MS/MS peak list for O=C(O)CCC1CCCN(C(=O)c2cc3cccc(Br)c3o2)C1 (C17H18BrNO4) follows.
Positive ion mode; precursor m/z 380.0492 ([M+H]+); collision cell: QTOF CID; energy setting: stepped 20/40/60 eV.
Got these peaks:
strong (>30%): 222.9394 [C9H4BrO2+]
medium (5-30%): 166.9495 [C7H4Br+] 318.0126 [C15H13BrNO2+] 362.0389 [C17H17BrNO3+] 380.0493 [C17H19BrNO4+]
CCS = 177.4
